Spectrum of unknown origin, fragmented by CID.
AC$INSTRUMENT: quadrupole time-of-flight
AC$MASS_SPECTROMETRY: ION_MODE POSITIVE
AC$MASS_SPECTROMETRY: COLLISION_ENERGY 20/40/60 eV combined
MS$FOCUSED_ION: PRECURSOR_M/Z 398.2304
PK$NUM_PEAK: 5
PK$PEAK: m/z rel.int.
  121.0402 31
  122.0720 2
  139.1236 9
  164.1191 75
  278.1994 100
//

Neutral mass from [M+H]+: 398.2304 - 1.0073 = 397.2231 Da.
Of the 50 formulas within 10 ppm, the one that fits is C20H27N7O2 (+1.3 ppm, RDBE 11).
Proposed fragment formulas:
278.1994 C14H24N5O+, loss of C6H4N2O
164.1191 C9H14N3+, loss of C11H14N4O2
139.1236 C8H15N2+, loss of C12H13N5O2
121.0402 C6H5N2O+, loss of C14H23N5O
Give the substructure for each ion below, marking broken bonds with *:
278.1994 *N1CCN(C2CCCN(c3cc(C)nn3C)C2=O)CC1
121.0402 *C(=O)Nc1ccncc1
Which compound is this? 4-[1-(1,3-dimethyl-1H-pyrazol-5-yl)-2-oxopiperidin-3-yl]-N-(pyridin-4-yl)piperazine-1-carboxamide, C20H27N7O2, SMILES Cc1cc(N2CCCC(N3CCN(C(=O)Nc4ccncc4)CC3)C2=O)n(C)n1.
